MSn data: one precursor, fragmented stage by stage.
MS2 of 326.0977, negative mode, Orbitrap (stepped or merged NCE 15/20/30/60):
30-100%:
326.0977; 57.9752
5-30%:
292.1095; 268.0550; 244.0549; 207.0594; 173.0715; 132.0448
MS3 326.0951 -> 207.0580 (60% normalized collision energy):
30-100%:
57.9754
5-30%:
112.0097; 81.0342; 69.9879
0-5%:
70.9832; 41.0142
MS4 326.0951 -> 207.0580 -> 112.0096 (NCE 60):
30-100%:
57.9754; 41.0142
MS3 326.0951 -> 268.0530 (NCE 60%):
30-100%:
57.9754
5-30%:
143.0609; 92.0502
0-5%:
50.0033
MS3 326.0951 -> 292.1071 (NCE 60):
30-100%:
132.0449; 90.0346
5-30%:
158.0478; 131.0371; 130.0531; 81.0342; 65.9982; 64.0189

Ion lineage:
C17H16N3O2S- -(H2S)-> C17H14N3O2-
Determine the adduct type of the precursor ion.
[M-H]-
Elemental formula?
C17H17N3O2S
Compound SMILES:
CC1=C(C(=O)Nc2ccccc2)C(c2ccc(C)o2)NC(=S)N1
